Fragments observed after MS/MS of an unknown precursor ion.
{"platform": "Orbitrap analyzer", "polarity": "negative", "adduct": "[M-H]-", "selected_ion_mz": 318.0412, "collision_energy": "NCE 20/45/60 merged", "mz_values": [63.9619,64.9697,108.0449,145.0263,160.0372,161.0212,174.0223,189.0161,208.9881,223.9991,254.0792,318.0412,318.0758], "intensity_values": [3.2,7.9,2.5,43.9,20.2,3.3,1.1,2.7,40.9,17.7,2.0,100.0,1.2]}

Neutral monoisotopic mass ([M-H]-): 318.0412 + 1.0073 = 319.0485 Da
Elemental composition C13H12F3NO3S (-1.6 ppm, RDBE 7), picked from 32 formulas within 5 ppm.
Peak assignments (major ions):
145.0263 C7H4F3-, loss of C6H7NO3S
64.9697 HO2S-, loss of C13H10F3NO
63.9619 O2S-, loss of C13H11F3NO
Proposed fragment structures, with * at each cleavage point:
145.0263 *c1cccc(C(F)(F)F)c1
The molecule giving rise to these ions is O=S(=O)(NCCc1ccoc1)c1cccc(C(F)(F)F)c1 (C13H12F3NO3S).
